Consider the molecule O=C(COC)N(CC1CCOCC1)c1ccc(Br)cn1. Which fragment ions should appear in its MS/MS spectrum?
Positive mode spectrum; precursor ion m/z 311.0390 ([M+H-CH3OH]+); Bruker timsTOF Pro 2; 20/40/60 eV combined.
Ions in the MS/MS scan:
LARGE (>30%):
99.0805	212.9657	311.0396
MEDIUM (5-30%):
76.0182	133.0747	155.9452	157.9600	184.9624	184.9706	212.9558	214.9673
Ion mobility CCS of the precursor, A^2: 172.7
